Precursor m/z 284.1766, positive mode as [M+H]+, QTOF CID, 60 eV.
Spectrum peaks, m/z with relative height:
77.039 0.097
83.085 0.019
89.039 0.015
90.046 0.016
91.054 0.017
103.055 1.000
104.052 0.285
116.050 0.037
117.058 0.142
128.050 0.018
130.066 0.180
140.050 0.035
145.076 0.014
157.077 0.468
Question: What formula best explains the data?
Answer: C17H21N3O
Question: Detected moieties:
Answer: amide, benzene ring, imidazole
Question: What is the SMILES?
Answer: O=C(CC1CCCC1)NCc1ncc(-c2ccccc2)[nH]1
